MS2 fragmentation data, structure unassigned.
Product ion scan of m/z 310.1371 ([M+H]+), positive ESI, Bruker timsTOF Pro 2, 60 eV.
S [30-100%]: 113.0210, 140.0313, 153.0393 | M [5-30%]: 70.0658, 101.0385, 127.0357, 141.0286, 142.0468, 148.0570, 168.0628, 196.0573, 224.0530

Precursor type [M+H]+; M(neutral) = 310.1371 - 1.0073 = 309.1298 Da.
formula_candidates=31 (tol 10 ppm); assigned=C15H17F2N3O2; error=+3.0 ppm; rdbe=8
Which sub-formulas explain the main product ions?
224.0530 C11H8F2NO2+, loss of C4H10N2
196.0573 C10H8F2NO+, loss of C5H10N2O
168.0628 C9H8F2N+, loss of C6H10N2O2
153.0393 C8H5F2N+, loss of C7H13N2O2
142.0468 C7H6F2N+, loss of C8H12N2O2
140.0313 C7H4F2N+, loss of C8H14N2O2
127.0357 C7H5F2+, loss of C8H13N3O2
113.0210 C6H3F2+, loss of C9H15N3O2
70.0658 C4H8N+, loss of C11H10F2N2O2; pyrrolinium (proline/pyrrolidine immonium)
Fragmentation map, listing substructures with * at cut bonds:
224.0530 *C(=O)C1CCN(c2ccc(F)c(F)c2)C1=O
196.0573 *C1CCN(c2ccc(F)c(F)c2)C1=O
153.0393 *CCN(*)c1ccc(F)c(F)c1
142.0468 *CN(*)c1ccc(F)c(F)c1
This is 3-(3-aminopyrrolidine-1-carbonyl)-1-(3,4-difluorophenyl)pyrrolidin-2-one (C15H17F2N3O2): NC1CCN(C(=O)C2CCN(c3ccc(F)c(F)c3)C2=O)C1
Other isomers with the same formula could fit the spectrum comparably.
